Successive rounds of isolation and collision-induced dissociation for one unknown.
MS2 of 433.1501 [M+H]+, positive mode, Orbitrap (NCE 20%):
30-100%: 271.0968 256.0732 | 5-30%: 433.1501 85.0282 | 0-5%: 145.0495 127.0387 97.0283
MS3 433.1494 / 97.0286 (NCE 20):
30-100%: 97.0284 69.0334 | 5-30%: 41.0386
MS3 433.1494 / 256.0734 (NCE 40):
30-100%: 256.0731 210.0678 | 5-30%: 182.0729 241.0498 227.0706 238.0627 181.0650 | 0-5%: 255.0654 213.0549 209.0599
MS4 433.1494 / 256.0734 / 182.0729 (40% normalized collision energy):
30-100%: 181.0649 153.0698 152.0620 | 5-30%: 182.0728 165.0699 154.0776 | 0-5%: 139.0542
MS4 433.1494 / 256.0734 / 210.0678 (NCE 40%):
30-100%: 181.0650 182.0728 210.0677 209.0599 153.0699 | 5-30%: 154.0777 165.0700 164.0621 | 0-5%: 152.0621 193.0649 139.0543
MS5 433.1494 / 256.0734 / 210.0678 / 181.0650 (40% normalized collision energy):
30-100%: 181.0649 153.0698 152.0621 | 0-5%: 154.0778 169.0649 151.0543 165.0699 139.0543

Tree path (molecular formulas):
C22H25O9+, minus C17H20O7 gives C5H5O2+
C22H25O9+, minus C7H13O5 gives C15H12O4+, minus C2H2O3 gives C13H10O+
C22H25O9+, minus C7H13O5 gives C15H12O4+, minus CH2O2 gives C14H10O2+, minus CHO gives C13H9O+
FORMULA: C22H24O9
CLASS: Benzenoids / Anthracenes
NAME: Homonataloin B
SMILES: COc1c(O)ccc2c1C(=O)c1c(O)cc(C)cc1C2C1OC(CO)C(O)C(O)C1O
